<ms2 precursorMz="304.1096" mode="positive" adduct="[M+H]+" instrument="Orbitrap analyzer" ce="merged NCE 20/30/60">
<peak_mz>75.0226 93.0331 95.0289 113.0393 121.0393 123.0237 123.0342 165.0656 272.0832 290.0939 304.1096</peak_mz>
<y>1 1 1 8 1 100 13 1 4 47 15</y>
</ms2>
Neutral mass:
303.1019
What's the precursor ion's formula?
C15H15FN3O3+
Calculated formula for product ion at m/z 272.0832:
C14H11FN3O2+
Give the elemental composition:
C15H14FN3O3
Assigned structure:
COC(=O)c1n[nH]c2c1CN(C(=O)c1ccccc1F)CC2
